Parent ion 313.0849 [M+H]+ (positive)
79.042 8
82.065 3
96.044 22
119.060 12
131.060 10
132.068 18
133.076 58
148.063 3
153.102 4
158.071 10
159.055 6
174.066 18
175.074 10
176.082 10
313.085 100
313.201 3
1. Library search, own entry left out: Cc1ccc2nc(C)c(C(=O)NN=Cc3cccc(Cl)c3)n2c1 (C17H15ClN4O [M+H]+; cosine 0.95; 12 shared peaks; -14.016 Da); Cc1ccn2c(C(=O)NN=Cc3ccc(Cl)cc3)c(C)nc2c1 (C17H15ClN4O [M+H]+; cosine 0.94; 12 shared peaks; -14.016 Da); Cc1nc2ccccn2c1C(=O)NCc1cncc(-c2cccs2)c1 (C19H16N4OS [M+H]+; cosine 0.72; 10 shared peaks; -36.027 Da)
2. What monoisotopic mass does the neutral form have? 312.0778
3. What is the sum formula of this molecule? C16H13ClN4O
4. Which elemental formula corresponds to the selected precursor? C16H14ClN4O+
5. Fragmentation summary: 176.082 C9H10N3O+; 174.066 C9H8N3O+; 159.055 C9H7N2O+; 158.071 C9H8N3+; 133.076 C8H9N2+; 132.068 C8H8N2+; 131.060 C8H7N2+; 119.060 C7H7N2+
6. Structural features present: amide, benzene ring, pyridine, imidazole, aryl chloride
7. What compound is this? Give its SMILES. Cc1nc2ccccn2c1C(=O)NN=Cc1ccccc1Cl
8. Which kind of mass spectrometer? Orbitrap ID-X
9. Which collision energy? NCE 20/45/60 merged
